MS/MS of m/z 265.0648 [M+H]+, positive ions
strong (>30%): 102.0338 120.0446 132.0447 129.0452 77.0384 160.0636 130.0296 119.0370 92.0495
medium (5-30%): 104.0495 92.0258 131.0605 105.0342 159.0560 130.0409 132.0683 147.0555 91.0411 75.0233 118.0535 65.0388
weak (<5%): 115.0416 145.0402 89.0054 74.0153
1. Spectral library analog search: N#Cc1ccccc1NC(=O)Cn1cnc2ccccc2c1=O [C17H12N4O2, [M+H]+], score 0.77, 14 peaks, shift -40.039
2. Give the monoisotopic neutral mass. 264.0569
3. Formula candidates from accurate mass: C12H12N2O3S (+2.5 ppm), C15H8F4 (+5.0 ppm), C6H14F2N2O5S (-6.2 ppm), C13H13O4P (+9.0 ppm); 40 CHNOPSFCl formulas within 10 ppm
4. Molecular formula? C12H12N2O3S
5. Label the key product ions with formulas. 160.0636 C9H8N2O+, 129.0452 C8H5N2+, 77.0384 C6H5+
6. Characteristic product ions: 77.0384 = phenyl
7. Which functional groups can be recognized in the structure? carboxylic acid; thioether; benzene ring; pyrimidine
8. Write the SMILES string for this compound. O=C(O)CCSCc1nc2ccccc2c(=O)[nH]1
9. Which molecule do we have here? 3-{[(4-oxo-3,4-dihydroquinazolin-2-yl)methyl]sulfanyl}propanoic acid
10. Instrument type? Bruker timsTOF Pro 2
11. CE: 60 eV
12. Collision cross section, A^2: 154.7
